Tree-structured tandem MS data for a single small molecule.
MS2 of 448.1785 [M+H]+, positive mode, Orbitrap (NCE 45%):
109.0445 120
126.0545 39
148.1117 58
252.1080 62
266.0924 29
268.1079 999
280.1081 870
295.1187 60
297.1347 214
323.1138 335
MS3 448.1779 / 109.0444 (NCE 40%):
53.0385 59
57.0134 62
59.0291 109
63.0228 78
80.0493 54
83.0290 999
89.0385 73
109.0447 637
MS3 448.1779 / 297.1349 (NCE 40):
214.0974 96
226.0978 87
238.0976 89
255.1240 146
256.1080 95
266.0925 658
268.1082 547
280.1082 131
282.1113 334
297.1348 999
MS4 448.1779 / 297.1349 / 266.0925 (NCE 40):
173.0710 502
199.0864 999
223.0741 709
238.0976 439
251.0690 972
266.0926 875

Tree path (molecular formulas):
C24H23FN5O3+, minus C17H17N5O3 gives C7H6F+
C24H23FN5O3+, minus C8H6FNO gives C16H17N4O2+, minus CH5N gives C15H12N3O2+
Formula: C24H22FN5O3
Smiles: COc1ccc(-c2cc3nc4c(c(=O)n3[nH]2)CN(C(=O)NCc2cccc(F)c2)CC4)cc1
